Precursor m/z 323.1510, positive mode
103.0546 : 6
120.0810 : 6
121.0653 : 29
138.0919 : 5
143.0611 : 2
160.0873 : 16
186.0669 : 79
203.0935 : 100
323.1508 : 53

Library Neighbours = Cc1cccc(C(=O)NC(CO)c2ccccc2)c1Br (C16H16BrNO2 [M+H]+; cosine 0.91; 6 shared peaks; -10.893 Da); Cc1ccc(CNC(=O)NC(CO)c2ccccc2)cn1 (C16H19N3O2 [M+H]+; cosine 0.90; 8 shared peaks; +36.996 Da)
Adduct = [M+H]+
Formula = C18H18N4O2
Fragments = 203.0935 C10H11N4O+; 186.0669 C10H8N3O+; 160.0873 C9H10N3+; 121.0653 C8H9O+; 120.0810 C8H10N+
Smiles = O=C(Nc1cnn(-c2ccccc2)c1)NC(CO)c1ccccc1
Instrument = Bruker timsTOF Pro 2
Collision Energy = 20 eV
Ccs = 184.9
